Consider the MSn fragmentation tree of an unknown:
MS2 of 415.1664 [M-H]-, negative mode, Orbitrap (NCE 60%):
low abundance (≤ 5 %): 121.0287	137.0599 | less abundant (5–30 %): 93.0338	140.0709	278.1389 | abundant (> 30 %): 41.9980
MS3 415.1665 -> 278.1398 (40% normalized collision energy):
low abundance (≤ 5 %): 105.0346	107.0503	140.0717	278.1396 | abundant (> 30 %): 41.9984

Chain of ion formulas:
C22H24FN2O5- -(C7H4FNO)-> C15H20NO4-
- State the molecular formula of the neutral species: C22H25FN2O5
- Any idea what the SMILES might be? COc1ccc(C(=O)NC2CCCC(OC(=O)Nc3ccc(F)cc3)C2)c(OC)c1
